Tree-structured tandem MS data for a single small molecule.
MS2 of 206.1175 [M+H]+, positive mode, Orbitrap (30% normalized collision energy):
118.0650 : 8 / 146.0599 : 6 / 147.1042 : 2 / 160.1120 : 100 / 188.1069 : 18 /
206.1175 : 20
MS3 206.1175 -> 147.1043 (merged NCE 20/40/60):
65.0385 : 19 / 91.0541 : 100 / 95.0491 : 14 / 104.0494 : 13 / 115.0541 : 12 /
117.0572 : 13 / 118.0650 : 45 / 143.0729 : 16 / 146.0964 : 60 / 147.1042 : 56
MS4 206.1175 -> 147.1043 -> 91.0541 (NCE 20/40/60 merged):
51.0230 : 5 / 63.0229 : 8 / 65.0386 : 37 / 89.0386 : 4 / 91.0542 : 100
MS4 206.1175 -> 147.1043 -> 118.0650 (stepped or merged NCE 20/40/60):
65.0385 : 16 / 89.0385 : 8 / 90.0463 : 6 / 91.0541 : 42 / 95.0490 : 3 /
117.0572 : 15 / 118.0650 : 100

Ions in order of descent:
C12H16NO2+ -(C2H3O2)-> C10H13N+ -(C3H6N)-> C7H7+
C12H16NO2+ -(C2H3O2)-> C10H13N+ -(C2H5)-> C8H8N+
- Neutral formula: C12H15NO2
- Predicted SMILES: O=C(O)Cc1ccccc1N1CCCC1
